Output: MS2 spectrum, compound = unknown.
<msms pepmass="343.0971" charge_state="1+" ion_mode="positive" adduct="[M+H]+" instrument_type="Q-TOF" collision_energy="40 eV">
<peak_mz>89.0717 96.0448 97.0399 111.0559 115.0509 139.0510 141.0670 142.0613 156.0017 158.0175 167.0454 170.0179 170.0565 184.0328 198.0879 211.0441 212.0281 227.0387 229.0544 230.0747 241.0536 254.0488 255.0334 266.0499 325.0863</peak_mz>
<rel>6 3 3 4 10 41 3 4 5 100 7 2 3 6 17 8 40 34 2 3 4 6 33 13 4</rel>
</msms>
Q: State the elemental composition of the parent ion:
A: C14H17ClFN4O3+
Q: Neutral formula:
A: C14H16ClFN4O3
Q: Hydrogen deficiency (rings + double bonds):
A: 8
Q: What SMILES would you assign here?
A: CNC(=O)CNC(=O)NC1CCN(c2ccc(F)c(Cl)c2)C1=O
